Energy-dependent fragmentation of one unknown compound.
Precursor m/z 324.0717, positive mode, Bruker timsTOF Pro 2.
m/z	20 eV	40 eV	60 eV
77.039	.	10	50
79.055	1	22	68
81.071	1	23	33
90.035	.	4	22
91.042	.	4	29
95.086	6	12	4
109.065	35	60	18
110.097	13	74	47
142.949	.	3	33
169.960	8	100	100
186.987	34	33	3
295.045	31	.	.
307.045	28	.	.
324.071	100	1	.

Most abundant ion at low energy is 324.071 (C14H19BrN3O+); at high energy it is 169.960 (C6H5BrN+).
1. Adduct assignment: [M+H]+
2. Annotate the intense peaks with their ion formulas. 307.045 C14H16BrN2O+, 295.045 C13H16BrN2O+, 186.987 C6H8BrN2+, 169.960 C6H5BrN+, 110.097 C7H12N+, 109.065 C7H9O+, 95.086 C7H11+, 91.042 C6H5N+
3. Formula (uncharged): C14H18BrN3O
4. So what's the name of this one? N-[(5-bromopyridin-2-yl)methyl]-2-azaspiro[3.4]octane-1-carboxamide
5. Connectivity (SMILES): O=C(NCc1ccc(Br)cn1)C1NCC12CCCC2
